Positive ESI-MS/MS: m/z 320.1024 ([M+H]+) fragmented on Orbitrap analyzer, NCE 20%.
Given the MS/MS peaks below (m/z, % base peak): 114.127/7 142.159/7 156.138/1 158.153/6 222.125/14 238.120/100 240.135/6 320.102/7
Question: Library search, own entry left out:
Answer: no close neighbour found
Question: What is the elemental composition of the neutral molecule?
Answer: C9H23NO7P2
Question: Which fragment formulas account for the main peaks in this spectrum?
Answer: 238.120 C9H21NO4P+; 222.125 C9H21NO3P+; 114.127 C7H16N+
Question: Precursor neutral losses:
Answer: H3O4P (phosphoric acid) to 222.125
Question: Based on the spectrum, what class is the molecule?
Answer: Organic phosphonic acids and derivatives / Bisphosphonates
Question: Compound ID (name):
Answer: Ibandronic Acid
Question: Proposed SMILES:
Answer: CCCCCN(C)CCC(O)(P(=O)(O)O)P(=O)(O)O
